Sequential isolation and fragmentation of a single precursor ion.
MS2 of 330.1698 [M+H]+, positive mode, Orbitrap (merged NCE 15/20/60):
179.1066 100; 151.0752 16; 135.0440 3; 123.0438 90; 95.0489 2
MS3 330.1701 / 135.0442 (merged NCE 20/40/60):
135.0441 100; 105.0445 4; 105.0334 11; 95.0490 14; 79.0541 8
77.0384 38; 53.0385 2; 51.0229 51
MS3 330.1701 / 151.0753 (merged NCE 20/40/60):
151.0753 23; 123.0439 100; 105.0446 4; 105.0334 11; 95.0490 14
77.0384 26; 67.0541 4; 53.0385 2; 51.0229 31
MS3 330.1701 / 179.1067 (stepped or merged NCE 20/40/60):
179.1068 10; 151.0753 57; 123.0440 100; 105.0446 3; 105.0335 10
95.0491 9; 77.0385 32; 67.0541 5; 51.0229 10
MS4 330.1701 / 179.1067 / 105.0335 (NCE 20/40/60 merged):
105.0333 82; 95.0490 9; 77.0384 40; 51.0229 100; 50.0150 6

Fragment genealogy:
C19H24NO4+, minus C11H17NO2 gives C8H7O2+
C19H24NO4+, minus C10H13NO2 gives C9H11O2+
C19H24NO4+, minus C8H9NO2 gives C11H15O2+, minus C4H10O gives C7H5O+
FORMULA: C19H23NO4
SMILES: CCOc1ccc(CNCc2ccc3c(c2)OCO3)cc1OCC
NAME: 1-(1,3-benzodioxol-5-yl)-N-(3,4-diethoxybenzyl)methanamine
